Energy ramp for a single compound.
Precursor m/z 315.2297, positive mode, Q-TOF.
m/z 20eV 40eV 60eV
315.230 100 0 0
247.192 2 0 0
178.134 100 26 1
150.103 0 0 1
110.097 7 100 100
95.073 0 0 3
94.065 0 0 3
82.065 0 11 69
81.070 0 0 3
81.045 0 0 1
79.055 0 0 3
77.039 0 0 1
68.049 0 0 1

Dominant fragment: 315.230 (C17H27N6+) at low energy, 110.097 (C7H12N+) at high energy.
Precursor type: [M+H]+
Identify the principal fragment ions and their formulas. 178.134 C10H16N3+; 110.097 C7H12N+; 82.065 C5H8N+
Molecular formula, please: C17H26N6
SMILES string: c1cnn(CC2CCCCN2Cc2nnc3n2CCCCC3)c1
